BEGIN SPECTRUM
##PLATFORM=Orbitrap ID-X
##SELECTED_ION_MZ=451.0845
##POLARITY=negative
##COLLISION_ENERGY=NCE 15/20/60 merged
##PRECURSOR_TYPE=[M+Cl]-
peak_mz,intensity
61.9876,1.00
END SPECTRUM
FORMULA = C19H20N4O5S
SMILES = COc1ccccc1CNC(=O)c1nnc(-c2ccc(S(=O)(=O)N(C)C)cc2)o1
NAME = 5-[4-(DIMETHYLSULFAMOYL)PHENYL]-N-[(2-METHOXYPHENYL)METHYL]-1,3,4-OXADIAZOLE-2-CARBOXAMIDE
